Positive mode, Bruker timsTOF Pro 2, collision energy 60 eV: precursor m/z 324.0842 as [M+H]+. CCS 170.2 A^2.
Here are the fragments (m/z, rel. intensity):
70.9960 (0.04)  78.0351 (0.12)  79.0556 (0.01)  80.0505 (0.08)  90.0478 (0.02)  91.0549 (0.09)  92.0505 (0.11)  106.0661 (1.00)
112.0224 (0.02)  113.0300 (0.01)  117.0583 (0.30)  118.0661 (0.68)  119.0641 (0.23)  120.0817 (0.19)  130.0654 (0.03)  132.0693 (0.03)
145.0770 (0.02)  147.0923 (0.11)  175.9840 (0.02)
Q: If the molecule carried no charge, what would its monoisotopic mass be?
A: 323.0762
Q: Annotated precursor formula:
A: C14H18N3O2S2+
Q: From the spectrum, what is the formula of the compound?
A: C14H17N3O2S2
Q: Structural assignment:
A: Cc1nc(C)c(S(=O)(=O)N2CCC(c3ccccn3)C2)s1
